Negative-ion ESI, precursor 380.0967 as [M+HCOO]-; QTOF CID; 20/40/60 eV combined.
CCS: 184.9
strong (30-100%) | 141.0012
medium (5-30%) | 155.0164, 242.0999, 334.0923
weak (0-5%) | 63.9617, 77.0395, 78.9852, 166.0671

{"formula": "C17H18FNO3S", "smiles": "O=C(CCc1cccc(F)c1)NCCS(=O)(=O)c1ccccc1"}
